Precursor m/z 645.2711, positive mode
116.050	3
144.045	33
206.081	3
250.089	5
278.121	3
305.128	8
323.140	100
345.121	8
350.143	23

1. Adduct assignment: [2M+H]+
2. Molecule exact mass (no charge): 322.1317
3. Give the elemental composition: C19H18N2O3
4. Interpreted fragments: 323.140 C19H19N2O3+; 305.128 C19H17N2O2+; 144.045 C9H6NO+
5. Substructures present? amide, phenol, benzene ring, indole, morpholine
6. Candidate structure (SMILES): O=C(c1cccc2[nH]ccc12)N1CCOC(c2cccc(O)c2)C1
7. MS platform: Bruker timsTOF Pro 2
8. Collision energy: 40 eV
9. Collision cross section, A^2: 244.1
